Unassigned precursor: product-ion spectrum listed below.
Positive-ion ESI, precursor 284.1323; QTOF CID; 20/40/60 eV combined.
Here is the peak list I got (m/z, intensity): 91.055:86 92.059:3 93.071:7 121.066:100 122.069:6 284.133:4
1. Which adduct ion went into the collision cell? [M+H]+
2. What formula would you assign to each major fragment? 121.066 C8H9O+, 93.071 C7H9+, 91.055 C7H7+
3. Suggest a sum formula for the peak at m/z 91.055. C7H7+
4. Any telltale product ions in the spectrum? 91.055 = benzyl/tropylium
5. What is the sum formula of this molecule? C14H21NO3S
6. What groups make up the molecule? sulfone; methoxy; secondary amine; benzene ring
7. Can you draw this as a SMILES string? COc1ccccc1CNCC1CCS(=O)(=O)CC1
